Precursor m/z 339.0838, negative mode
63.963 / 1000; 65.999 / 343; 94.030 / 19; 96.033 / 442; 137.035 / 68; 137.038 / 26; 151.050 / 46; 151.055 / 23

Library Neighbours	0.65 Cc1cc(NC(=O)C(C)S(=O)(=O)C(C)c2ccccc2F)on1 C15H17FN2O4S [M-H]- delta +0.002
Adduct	[M-H]-
Candidate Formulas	C10H13ClN10O2 (-0.2 ppm), C23H16OS (-3.3 ppm), C10H20F3O7P (+3.5 ppm), C15H17FN2O4S (+5.2 ppm); 95 CHNOPSFCl formulas within 10 ppm
Formula	C15H17FN2O4S
Fragments	151.050 C7H7N2O2-; 137.035 C6H5N2O2-; 96.033 C4H4N2O-; 63.963 O2S-
Rdbe	8
Name	2-[1-(4-fluorophenyl)ethanesulfonyl]-N-(3-methyl-1,2-oxazol-5-yl)propanamide
Smiles	c1(NC(=O)C(C)S(=O)(=O)C(C)c2ccc(F)cc2)cc(C)no1
Instrument	Bruker timsTOF Pro 2
Collision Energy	60 eV
Ccs	176.9
